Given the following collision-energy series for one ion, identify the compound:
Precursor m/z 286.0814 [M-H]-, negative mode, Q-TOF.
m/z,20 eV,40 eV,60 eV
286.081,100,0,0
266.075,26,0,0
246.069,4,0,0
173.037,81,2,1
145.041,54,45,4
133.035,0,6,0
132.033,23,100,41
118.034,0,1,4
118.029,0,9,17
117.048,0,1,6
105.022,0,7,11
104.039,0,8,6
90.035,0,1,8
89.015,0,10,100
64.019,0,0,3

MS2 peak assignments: 266.075 C12H10F2N3O2-, 173.037 C9H5N2O2-, 132.033 C7H4N2O-, 118.029 C7H4NO-, 105.022 C6H3NO-. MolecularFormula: C12H12F3N3O2. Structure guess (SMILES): Cc1ccn(CC(=O)N(C)CC(F)(F)F)c(=O)c1C#N.
